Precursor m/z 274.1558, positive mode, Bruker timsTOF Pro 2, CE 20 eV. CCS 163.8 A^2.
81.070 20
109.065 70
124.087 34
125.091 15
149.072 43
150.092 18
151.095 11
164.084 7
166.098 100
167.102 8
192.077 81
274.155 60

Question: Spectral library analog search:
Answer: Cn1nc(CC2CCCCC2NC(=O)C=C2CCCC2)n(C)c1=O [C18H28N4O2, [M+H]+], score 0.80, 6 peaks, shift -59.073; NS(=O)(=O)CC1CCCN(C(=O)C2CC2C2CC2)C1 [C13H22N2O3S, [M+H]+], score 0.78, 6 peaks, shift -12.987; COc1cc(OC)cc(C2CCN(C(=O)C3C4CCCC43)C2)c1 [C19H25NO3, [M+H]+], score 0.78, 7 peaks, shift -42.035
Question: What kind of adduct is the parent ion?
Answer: [M+H-H2O]+
Question: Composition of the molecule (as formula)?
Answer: C15H21N3O3
Question: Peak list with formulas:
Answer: 192.077 C9H10N3O2+; 166.098 C8H12N3O+; 164.084 C8H10N3O+; 150.092 C9H12NO+; 149.072 C8H9N2O+; 124.087 C6H10N3+; 109.065 C7H9O+; 81.070 C6H9+
Question: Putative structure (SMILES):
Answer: CC(O)(CC(=O)N1CCCC1c1ccc(O)nn1)C1CC1
